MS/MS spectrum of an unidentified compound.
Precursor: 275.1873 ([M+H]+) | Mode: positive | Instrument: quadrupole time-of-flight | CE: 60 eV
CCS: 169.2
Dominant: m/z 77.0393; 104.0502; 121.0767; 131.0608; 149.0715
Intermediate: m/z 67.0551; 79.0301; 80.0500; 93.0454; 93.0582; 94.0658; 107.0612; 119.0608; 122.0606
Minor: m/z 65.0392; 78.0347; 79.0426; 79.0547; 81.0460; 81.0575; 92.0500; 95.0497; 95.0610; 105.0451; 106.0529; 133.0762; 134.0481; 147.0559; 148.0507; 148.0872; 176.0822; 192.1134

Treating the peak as [M+H]+ leaves a neutral of 275.1873 - 1.0073 = 274.1800 Da.
We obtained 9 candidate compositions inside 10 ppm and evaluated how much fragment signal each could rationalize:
C12H23FN4O2 -1.8 ppm, 18%
C15H22N4O +2.4 ppm, 100%
C13H27N2O2P -3.6 ppm, 15%
C8H19FN10 +8.0 ppm, 41%
For C15H22N4O, m/z 134.0481 corresponds to C7H6N2O+; C8H19FN10 offers no such fragment.
In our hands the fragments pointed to C15H22N4O: +2.4 ppm, RDBE 7.
Sub-formulas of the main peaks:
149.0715 C8H9N2O+, loss of C7H14N2
131.0608 C8H7N2+, loss of C7H16N2O
121.0767 C7H9N2+, loss of C8H14N2O
104.0502 C7H6N+, loss of C8H17N3O
77.0393 C6H5+, loss of C9H18N4O
Fragment-to-structure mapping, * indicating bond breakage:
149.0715 *C(=O)c1cncnc1C(C)C
121.0767 *c1cncnc1C(C)C
Conclusion: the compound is CC(C)c1ncncc1C(=O)NCCN1CC=CCC1, formula C15H22N4O.
Isomers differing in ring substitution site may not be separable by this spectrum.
